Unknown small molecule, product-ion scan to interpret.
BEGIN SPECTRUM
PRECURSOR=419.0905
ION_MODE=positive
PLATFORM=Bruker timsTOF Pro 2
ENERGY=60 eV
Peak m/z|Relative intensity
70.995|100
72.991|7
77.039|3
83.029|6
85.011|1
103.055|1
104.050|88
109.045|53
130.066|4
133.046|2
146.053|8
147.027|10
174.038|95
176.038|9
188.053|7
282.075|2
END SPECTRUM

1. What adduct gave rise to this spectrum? [M+H]+
2. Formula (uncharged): C20H19FN2O3S2
3. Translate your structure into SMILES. CN(Cc1cccc(F)c1)C(=O)CS(=O)(=O)Cc1csc(-c2ccccc2)n1
